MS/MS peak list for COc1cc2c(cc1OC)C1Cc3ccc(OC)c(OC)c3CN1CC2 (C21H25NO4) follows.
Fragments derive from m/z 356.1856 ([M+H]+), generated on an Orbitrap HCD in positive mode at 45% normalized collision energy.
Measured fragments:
150.067|6.8 "C9H10O2+"
165.091|23.5 "C10H13O2+"
177.079|2.9 "C10H11NO2+"
190.086|2.4 "C11H12NO2+"
192.102|100.0 "C11H14NO2+"
340.154|2.4 "C20H22NO4+"
356.185|4.8 "C21H26NO4+"
